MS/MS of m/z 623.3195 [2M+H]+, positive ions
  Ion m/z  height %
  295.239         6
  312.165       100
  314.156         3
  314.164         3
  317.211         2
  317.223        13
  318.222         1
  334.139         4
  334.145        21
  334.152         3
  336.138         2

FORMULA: C16H25NO3S
INSTRUMENT: Bruker timsTOF Pro 2
COLLISION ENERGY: 20 eV
CCS: 259.8
